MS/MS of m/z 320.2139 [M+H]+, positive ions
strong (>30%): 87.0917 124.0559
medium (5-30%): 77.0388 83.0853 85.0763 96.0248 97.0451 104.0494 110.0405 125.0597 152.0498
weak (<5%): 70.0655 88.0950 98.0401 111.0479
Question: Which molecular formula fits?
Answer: C18H26FN3O
Question: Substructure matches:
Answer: amide, tertiary amine, pyridine, piperazine, aryl fluoride
Question: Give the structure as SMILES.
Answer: O=C(CCc1cncc(F)c1)N1CCN(C2CCCCC2)CC1
Question: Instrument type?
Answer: Bruker timsTOF Pro 2
Question: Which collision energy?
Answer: 60 eV
Question: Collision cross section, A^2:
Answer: 171.9
